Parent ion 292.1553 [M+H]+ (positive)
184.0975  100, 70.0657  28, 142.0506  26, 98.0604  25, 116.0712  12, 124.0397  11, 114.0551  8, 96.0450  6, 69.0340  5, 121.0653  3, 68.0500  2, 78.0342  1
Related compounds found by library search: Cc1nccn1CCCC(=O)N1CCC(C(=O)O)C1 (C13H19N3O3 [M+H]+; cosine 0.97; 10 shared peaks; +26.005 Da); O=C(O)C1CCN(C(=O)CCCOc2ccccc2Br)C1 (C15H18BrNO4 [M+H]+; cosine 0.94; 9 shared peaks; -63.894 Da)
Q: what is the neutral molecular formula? C16H21NO4
Calculated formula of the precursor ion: C16H22NO4+
Identify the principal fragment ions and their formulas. 184.0975 C9H14NO3+, 142.0506 C6H8NO3+, 116.0712 C5H10NO2+, 98.0604 C5H8NO+, 70.0657 C4H8N+
Determine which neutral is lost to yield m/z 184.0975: C7H8O
List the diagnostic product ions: 70.0657 = pyrrolinium (proline/pyrrolidine immonium)
Functional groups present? carboxylic acid; amide; benzene ring; pyrrolidine
Best-matching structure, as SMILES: Cc1ccccc1OCCCC(=O)N1CCC(C(=O)O)C1
Name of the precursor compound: 1-[4-(2-methylphenoxy)butanoyl]pyrrolidine-3-carboxylic acid
Instrument: Bruker timsTOF Pro 2
Which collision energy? 40 eV
CCS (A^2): 170.9
